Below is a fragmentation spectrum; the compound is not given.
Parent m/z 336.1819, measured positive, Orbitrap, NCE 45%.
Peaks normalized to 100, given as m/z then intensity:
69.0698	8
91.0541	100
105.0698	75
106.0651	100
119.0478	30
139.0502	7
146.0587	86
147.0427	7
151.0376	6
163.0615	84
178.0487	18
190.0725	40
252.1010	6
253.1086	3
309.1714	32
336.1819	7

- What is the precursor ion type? [M+H]+
- Monoisotopic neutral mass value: 335.1746
- What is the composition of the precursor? C19H22N5O+
- Top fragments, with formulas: 190.0725 C8H8N5O+; 146.0587 C7H6N4+; 106.0651 C7H8N+; 91.0541 C7H7+; 69.0698 C5H9+
- Identify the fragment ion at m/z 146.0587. C7H6N4+
- Precursor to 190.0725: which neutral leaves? C11H14
- Key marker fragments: 91.0541 = benzyl/tropylium
- Identify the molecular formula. C19H21N5O
- How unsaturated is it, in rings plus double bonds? 12
- List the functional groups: amide, benzene ring, pyridine
- Which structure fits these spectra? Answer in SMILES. CC(C)(C)C(NC(=O)c1ccnc(-n2cncn2)c1)c1ccccc1
